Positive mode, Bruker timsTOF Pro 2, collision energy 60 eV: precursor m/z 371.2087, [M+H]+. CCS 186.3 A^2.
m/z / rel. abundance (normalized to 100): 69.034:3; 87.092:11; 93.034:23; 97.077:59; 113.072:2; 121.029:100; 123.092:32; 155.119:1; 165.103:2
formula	C20H26N4O3
smiles	Cc1cc(C)n(C(C)CC(=O)N2CCN(C(=O)c3ccc(O)cc3)CC2)n1
